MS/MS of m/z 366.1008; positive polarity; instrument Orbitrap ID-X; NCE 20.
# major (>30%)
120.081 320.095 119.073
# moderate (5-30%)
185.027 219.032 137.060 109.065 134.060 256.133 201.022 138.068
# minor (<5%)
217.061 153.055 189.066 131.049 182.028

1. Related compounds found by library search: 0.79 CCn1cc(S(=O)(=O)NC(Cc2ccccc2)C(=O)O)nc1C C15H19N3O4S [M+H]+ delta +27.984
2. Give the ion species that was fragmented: [M+H]+
3. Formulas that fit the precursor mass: C17H19NO6S (+0.6 ppm), C16H17FN3O4P (-1.5 ppm), C10H25ClN3O5PS (-1.6 ppm), C10H17ClFN9OS (-3.9 ppm), C12H19F4NO5S (+4.2 ppm); 57 CHNOPSFCl formulas within 5 ppm
4. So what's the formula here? C17H19NO6S
5. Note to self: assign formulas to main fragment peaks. 320.095 C16H18NO4S+, 185.027 C8H9O3S+, 137.060 C8H9O2+, 120.081 C8H10N+, 119.073 C8H9N+
6. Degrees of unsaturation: 9
7. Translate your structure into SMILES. COc1ccc(OC)c(S(=O)(=O)NC(Cc2ccccc2)C(=O)O)c1
